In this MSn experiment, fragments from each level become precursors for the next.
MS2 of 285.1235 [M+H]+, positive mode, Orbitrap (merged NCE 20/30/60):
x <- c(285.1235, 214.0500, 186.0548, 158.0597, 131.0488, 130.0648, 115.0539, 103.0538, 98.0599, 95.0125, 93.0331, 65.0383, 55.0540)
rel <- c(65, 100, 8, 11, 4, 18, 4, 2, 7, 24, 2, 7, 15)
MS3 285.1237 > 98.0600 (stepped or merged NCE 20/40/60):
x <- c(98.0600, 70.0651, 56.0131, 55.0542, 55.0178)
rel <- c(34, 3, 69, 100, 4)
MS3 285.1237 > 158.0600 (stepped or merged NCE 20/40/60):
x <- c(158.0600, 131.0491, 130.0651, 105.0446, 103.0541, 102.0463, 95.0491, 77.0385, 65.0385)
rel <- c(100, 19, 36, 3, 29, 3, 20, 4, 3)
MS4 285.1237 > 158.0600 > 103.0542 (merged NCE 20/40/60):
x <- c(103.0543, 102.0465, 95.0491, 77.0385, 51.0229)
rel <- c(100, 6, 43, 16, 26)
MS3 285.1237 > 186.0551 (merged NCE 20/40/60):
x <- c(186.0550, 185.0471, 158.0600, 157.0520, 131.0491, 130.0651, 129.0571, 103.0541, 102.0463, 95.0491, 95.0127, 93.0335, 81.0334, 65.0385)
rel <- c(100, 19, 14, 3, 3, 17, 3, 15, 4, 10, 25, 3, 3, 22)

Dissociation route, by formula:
C16H17N2O3+ -(C11H9NO2)-> C5H8NO+
C16H17N2O3+ -(C6H9NO2)-> C10H8NO+ -(C2HNO)-> C8H7+
C16H17N2O3+ -(C5H9NO)-> C11H8NO2+
{"formula": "C16H16N2O3", "smiles": "O=C(Nc1cccc(C(=O)N2CCCC2)c1)c1ccco1"}
